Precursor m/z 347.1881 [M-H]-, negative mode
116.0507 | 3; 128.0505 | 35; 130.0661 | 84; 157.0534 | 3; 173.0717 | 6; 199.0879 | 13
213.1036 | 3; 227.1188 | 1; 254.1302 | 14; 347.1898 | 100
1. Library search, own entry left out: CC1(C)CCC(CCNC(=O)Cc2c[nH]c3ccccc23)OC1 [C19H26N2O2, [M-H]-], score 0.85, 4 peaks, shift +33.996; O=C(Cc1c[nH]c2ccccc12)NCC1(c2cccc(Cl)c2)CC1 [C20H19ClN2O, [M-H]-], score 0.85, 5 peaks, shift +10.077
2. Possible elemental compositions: C13H26ClFN8 (+0.2 ppm), C21H24N4O (+1.0 ppm), C14H29N4O4P (+7.9 ppm); 36 CHNOPSFCl formulas within 10 ppm
3. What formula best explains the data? C21H24N4O
4. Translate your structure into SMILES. O=C(Cc1c[nH]c2ccccc12)NC1CCN(Cc2ccccn2)CC1
5. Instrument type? Bruker timsTOF Pro 2
6. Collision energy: 40 eV
7. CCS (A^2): 182.6
